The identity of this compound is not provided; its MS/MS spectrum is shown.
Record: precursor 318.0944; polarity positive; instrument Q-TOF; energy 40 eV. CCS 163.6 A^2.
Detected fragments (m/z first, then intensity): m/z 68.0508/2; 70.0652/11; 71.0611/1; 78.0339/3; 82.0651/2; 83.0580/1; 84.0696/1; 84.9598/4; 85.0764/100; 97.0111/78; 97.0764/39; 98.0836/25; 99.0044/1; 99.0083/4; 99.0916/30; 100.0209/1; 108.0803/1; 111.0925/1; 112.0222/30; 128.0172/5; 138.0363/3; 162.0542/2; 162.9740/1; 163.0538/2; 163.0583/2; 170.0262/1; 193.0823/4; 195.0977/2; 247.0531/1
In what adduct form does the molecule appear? [M+H]+. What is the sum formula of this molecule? C12H19N3O3S2. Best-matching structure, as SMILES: C1C(C)NCCN1S(=O)(=O)c1ccc(CNC(C)=O)s1.
